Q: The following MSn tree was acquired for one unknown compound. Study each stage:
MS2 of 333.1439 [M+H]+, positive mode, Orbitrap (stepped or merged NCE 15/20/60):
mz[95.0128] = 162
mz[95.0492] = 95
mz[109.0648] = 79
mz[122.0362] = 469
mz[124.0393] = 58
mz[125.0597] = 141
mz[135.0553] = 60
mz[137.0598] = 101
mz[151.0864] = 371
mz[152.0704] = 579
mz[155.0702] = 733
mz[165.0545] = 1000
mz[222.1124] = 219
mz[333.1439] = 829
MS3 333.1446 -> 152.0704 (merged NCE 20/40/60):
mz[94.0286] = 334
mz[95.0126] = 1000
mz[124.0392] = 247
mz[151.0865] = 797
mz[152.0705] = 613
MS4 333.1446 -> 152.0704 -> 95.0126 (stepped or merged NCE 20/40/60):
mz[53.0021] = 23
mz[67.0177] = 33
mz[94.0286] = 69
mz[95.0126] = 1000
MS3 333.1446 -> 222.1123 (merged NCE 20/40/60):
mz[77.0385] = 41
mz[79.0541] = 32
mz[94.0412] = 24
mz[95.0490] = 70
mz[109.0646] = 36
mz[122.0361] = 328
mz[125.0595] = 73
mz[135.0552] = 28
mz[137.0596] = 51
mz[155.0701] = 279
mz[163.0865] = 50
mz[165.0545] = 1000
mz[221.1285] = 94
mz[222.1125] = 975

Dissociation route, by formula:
C17H21N2O5+ -(C9H11NO3)-> C8H10NO2+ -(C3H7N)-> C5H3O2+
C17H21N2O5+ -(C5H5NO2)-> C12H16NO3+
Elemental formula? C17H20N2O5. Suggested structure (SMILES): COc1cc(OC)cc(C(=O)NCCCNC(=O)c2ccco2)c1.
